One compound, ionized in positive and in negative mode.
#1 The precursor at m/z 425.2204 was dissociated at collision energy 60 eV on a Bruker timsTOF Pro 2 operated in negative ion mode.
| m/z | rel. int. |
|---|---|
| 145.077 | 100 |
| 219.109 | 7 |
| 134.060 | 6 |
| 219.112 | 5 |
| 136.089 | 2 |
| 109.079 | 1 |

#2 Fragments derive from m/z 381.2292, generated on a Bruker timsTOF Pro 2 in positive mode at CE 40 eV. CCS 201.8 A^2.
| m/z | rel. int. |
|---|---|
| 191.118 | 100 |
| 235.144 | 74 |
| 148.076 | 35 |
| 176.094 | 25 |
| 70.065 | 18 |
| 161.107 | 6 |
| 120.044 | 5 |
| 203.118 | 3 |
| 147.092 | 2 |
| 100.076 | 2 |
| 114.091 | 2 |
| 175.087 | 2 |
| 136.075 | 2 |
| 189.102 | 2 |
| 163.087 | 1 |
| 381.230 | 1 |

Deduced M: 380.2222 from 425.2204 as [M+HCOO]-, 380.2219 from 381.2292 as [M+H]+.
Formula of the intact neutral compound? C22H28N4O2
Fragment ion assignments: from the [M+H]+ precursor, 235.144 C13H19N2O2+; 191.118 C11H15N2O+; 176.094 C10H12N2O+; 148.076 C9H10NO+; 70.065 C4H8N+
Translate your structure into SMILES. Cc1cc2ncn(CC(O)CN3CCN(c4cccc(O)c4)CC3)c2cc1C
